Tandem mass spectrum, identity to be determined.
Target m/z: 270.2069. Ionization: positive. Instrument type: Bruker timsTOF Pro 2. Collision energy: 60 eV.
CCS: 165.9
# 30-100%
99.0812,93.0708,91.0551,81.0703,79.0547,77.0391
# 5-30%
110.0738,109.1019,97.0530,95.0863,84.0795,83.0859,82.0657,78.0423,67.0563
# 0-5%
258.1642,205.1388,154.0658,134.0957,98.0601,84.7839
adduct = [M+H]+
neutral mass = 269.1991
precursor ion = C15H28NO3+
fragments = 110.0738 C7H10O+, 109.1019 C8H13+, 99.0812 C6H11O+, 93.0708 C7H9+, 91.0551 C7H7+, 81.0703 C6H9+, 79.0547 C6H7+, 77.0391 C6H5+
formula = C15H27NO3
rdbe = 3
groups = amide, alcohol
smiles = CC1CC(C)C(C(=O)NCC(O)C2CCCCC2)O1
